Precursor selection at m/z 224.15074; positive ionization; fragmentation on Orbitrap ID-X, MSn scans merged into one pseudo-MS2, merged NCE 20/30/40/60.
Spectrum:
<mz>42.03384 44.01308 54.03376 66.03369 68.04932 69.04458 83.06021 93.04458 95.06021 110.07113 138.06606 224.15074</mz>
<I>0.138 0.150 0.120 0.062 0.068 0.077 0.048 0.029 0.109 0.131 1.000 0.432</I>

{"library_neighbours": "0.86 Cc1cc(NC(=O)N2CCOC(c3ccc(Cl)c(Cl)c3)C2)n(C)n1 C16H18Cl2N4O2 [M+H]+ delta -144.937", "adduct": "[M+H]+", "neutral_mass": "223.1433", "formula": "C10H17N5O", "fragments": "138.06606 C6H8N3O+, 44.01308 CH2NO+, 42.03384 C2H4N+", "smiles": "Cn1cc(CN2CCC(N)C2)c(C(N)=O)n1"}
